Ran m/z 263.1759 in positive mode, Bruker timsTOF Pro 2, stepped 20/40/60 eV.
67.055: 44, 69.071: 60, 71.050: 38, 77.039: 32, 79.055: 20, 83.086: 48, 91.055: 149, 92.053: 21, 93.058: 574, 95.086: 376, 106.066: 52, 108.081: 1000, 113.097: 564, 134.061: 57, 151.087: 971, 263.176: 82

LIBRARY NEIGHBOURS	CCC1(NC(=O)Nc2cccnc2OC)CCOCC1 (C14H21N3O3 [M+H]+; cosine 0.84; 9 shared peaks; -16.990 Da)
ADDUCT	[M+H]+
NEUTRAL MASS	262.1681
FORMULA	C15H22N2O2
FRAGMENTS	151.087 C8H11N2O+, 113.097 C7H13O+, 108.081 C7H10N+, 95.086 C7H11+, 93.058 C6H7N+
SMILES	O=C(N)c1cccc(NC(C)C2CCOCC2)c1C
NAME	2-methyl-3-{[1-(oxan-4-yl)ethyl]amino}benzamide
